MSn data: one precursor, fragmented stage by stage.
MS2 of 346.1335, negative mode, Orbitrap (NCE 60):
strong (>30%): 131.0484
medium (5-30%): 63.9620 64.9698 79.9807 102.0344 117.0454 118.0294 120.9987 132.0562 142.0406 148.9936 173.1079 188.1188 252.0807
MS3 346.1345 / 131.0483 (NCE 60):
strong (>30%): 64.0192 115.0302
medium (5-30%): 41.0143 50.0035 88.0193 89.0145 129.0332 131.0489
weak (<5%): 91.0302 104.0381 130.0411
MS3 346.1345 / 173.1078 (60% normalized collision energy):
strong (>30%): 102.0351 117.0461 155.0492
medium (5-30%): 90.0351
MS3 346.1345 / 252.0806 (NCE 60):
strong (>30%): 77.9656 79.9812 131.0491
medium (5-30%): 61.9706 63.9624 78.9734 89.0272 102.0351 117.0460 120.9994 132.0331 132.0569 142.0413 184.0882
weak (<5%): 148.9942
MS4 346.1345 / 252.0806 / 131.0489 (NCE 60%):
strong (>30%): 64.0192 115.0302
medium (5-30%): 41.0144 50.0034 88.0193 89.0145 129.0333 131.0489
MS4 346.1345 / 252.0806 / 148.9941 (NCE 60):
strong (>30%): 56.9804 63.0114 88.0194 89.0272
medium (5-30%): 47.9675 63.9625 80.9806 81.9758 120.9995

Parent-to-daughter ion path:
C16H20N5O2S-, minus C5H7N3O2S gives C11H13N2-
C16H20N5O2S-, minus C5H6N2 gives C11H14N3O2S-, minus C4H11N2O gives C7H3NOS-
{"adduct": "[M-H]-", "formula": "C16H21N5O2S", "smiles": "CCCCNc1cc(C#N)ccc1S(=O)(=O)NCCc1cn[nH]c1"}
